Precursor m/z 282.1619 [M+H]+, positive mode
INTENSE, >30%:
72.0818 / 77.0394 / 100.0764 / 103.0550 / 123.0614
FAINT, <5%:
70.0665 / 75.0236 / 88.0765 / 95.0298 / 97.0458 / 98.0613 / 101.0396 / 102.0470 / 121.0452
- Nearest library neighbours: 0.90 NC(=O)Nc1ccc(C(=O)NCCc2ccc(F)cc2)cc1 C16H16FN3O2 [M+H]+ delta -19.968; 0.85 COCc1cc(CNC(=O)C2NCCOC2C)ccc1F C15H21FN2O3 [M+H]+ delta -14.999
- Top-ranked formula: C14H20FN3O2
- rdbe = 6
- Structure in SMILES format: CC(C)(CNC(=O)NCCc1ccc(F)cc1)C(N)=O
- MS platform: Bruker timsTOF Pro 2
- Energy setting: 60 eV
- CCS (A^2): 161.4
